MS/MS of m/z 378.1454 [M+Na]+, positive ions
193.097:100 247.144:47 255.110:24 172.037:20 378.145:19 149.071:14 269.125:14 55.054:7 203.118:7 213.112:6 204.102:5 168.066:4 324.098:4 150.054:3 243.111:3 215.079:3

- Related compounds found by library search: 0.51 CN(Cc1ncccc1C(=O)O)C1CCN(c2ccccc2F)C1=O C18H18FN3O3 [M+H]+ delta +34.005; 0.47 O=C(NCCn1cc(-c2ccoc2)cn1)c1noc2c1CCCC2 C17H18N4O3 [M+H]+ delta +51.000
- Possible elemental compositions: C16H25N3O4S (-1.1 ppm), C11H26ClN7O2S (+1.3 ppm), C20H17N7 (+4.6 ppm); 28 CHNOPSFCl formulas within 5 ppm
- What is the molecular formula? C16H25N3O4S
- Exercise: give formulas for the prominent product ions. 269.125 C14H18N2NaO2+, 255.110 C13H16N2NaO2+, 247.144 C14H19N2O2+, 203.118 C12H15N2O+, 193.097 C10H13N2O2+, 172.037 C8H7NNaO2+, 149.071 C8H9N2O+, 55.054 C4H7+
- Which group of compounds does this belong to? Pyridines and derivatives / Pyridinecarboxylic acids and derivatives
- Which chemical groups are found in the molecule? amide; sulfonamide; pyridine
- Tentative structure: Cc1cc(C)n(CC2CC2)c(=O)c1C(=O)NCCS(=O)(=O)N(C)C
- MS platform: Orbitrap ID-X
- CE: 45% (normalized)
